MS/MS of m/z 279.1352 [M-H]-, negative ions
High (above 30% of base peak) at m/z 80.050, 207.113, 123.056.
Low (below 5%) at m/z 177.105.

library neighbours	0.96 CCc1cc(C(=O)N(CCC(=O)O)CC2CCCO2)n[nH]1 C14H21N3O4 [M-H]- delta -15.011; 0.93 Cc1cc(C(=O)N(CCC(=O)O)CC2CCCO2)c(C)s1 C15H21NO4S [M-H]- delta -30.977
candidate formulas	C14H20N2O4 (+0.6 ppm), C14H26ClFS (-1.1 ppm), C11H21FN2O5 (-3.5 ppm), C7H17F5N6 (-3.6 ppm), C12H25O5P (-5.3 ppm); 18 CHNOPSFCl formulas within 10 ppm
formula	C14H20N2O4
fragments	207.113 C11H15N2O2-, 123.056 C6H7N2O-, 80.050 C5H6N-
groups	carboxylic acid, amide
smiles	Cn1cccc1C(=O)N(CCC(=O)O)CC1CCCO1
instrument	Bruker timsTOF Pro 2
collision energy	40 eV
ccs	177.6
